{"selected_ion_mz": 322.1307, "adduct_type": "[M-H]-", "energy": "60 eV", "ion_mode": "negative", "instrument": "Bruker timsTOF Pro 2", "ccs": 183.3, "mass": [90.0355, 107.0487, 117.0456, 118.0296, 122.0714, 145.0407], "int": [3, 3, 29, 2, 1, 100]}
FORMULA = C17H17N5O2
FRAGMENTS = 145.0407 C8H5N2O-; 117.0456 C7H5N2-; 90.0355 C6H4N-
SMILES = Cn1nc(C2CCC2)cc1NC(=O)c1n[nH]c2ccccc2c1=O
NAME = N-(3-cyclobutyl-1-methyl-1H-pyrazol-5-yl)-4-oxo-1,4-dihydrocinnoline-3-carboxamide
